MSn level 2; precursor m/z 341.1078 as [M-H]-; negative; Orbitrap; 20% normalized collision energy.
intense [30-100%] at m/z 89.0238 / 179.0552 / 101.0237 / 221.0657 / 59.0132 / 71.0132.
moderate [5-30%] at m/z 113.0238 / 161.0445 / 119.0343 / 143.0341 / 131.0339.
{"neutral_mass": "342.1162", "precursor_ion": "C12H21O11-", "fragments": "179.0552 C6H11O6-, 101.0237 C4H5O3-, 89.0238 C3H5O3-", "neutral_losses": "C6H10O5 (an anhydrohexose) to 179.0552", "diagnostic_ions": "113.0238 = hexuronic-acid or hexose ring fragment; 59.0132 = acetate or sugar cross-ring ion", "formula": "C12H22O11", "rdbe": "2", "class": "Organic oxygen compounds / Organooxygen compounds", "groups": "alcohol, glycoside", "smiles": "C1(O)C(COC2OC(CO)C(O)C(O)C2O)OC(O)C(O)C1O", "name": "melibiose"}
